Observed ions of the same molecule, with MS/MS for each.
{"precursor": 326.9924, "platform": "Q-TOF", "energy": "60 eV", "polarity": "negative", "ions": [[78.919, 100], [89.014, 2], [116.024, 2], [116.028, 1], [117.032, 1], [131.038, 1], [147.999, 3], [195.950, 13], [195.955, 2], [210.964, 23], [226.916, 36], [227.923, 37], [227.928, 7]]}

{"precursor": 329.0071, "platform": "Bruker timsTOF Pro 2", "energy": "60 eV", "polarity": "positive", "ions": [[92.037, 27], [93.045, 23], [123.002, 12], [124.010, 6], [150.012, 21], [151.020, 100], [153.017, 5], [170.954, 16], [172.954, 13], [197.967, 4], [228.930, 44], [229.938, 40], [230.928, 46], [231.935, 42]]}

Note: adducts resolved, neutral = 327.9997 from 326.9924 as [M-H]-, 327.9998 from 329.0071 as [M+H]+.
formula	C11H13BrN4OS
fragments	from the [M+H]+ precursor, 229.938 C6H5BrN3S+; 197.967 C6H5BrN3+; 150.012 C6H4N3S+
smiles	CC(C)C(Sc1nc2cc(Br)cnc2[nH]1)C(N)=O
